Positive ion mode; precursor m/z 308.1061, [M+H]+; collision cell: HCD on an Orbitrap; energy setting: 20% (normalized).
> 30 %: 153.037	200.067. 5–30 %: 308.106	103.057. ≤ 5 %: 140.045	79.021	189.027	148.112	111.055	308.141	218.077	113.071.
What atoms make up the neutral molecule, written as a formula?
C14H17N3O3S
Proposed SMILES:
Cc1cc(C(=O)N2CCN3C(=O)NC(=O)C3C2)sc1CC
